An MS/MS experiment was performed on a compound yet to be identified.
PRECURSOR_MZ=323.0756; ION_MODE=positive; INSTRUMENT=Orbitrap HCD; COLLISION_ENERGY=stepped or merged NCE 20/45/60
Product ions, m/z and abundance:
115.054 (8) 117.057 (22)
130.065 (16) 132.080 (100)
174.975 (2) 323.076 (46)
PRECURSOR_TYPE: [M+H]+
MolecularFormula: C16H13ClF2N2O
Annotated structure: c1(F)cc(C(=O)NC2CCc3ncccc3C2)c(F)cc1Cl
